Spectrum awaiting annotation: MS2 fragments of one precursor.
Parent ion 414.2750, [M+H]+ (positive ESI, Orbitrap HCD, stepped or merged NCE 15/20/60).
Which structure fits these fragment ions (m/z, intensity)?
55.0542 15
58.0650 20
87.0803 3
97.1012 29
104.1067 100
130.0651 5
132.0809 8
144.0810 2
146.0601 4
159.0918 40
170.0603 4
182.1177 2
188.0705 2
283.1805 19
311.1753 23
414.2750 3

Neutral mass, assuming [M+H]+: 414.2750 - 1.0073 = 413.2677 Da.
Candidate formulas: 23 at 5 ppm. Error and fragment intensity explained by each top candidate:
C24H35N3O3 -0.3 ppm, 100%
C18H36N7O2P +2.2 ppm, 91%
C17H32FN9O2 +3.4 ppm, 98%
C24H35N3O3 is favoured by the fragmentation data (-0.3 ppm; RDBE 9).
Diagnostic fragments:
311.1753 C19H23N2O2+, loss of C5H13NO
283.1805 C18H23N2O+, loss of C6H13NO2
159.0918 C10H11N2+, loss of C14H25NO3; tryptophan immonium
104.1067 C5H14NO+, loss of C19H22N2O2
97.1012 C7H13+, loss of C17H23N3O3
58.0650 C3H8N+, loss of C21H28N2O3
55.0542 C4H7+, loss of C20H29N3O3
Candidate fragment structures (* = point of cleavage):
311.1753 *C(=O)C(Cc1c[nH]c2ccccc12)NC(=O)C1CCC(C)CC1
283.1805 *C(Cc1c[nH]c2ccccc12)NC(=O)C1CCC(C)CC1
159.0918 *NC(*)Cc1c[nH]c2ccccc12
104.1067 *NCCCOCC
Identified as N-(3-ETHOXYPROPYL)-3-(1H-INDOL-3-YL)-2-[(4-METHYLCYCLOHEXYL)FORMAMIDO]PROPANAMIDE (C24H35N3O3); SMILES: CCOCCCNC(=O)C(Cc1c[nH]c2ccccc12)NC(=O)C1CCC(C)CC1
